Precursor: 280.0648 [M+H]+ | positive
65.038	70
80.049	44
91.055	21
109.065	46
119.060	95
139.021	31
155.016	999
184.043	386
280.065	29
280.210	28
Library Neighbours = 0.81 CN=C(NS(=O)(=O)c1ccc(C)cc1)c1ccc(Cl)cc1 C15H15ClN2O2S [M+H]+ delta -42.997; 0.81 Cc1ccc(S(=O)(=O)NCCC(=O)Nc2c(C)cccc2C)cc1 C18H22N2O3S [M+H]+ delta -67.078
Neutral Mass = 279.0565
Candidate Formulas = C13H11ClFN3O (+0.2 ppm), C12H11FN3O2P (+0.8 ppm), C14H9N5S (-1.2 ppm), C13H13NO4S (+3.6 ppm), C7H15F2NO6S (-4.6 ppm); 16 CHNOPSFCl formulas within 5 ppm
Formula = C13H13NO4S
Smiles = C#CC1CCN(S(=O)(=O)c2ccc(C)cc2)C(=O)O1
Instrument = Orbitrap ID-X
Collision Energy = NCE 20%
